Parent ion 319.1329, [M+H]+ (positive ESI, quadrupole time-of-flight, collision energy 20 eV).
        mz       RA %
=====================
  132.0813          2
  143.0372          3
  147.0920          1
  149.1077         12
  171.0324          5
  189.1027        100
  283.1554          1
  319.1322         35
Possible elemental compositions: C16H19ClN4O (+2.8 ppm), C14H15FN6O2 (+4.9 ppm), C12H25F2O3PS (+8.2 ppm), C17H14N6O (+8.5 ppm); 55 CHNOPSFCl formulas within 10 ppm. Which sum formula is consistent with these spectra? C16H19ClN4O. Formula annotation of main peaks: 189.1027 C11H13N2O+, 171.0324 C7H8ClN2O+, 149.1077 C9H13N2+. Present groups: amide, pyridine, pyrrolidine, pyrazole, aryl chloride. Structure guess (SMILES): C1CCC(c2ccccn2)N1C(=O)Cn1nc(C)c(Cl)c1C.
